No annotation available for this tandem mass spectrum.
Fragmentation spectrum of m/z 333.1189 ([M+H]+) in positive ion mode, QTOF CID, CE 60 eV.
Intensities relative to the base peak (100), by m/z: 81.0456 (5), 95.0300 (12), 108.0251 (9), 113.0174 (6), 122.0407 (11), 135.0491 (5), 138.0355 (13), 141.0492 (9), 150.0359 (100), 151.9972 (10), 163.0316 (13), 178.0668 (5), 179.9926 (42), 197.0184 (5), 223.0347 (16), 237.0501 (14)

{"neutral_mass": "332.1107", "precursor_ion": "C16H18FN4OS+", "fragments": "237.0501 C11H10FN2OS+, 223.0347 C10H8FN2OS+, 179.9926 C8H3FNOS+", "formula": "C16H17FN4OS", "rdbe": "10", "groups": "thioether; benzene ring; imidazole; pyrimidine; aryl fluoride", "smiles": "CCn1c(SCCCn2ccnc2)nc2ccc(F)cc2c1=O"}
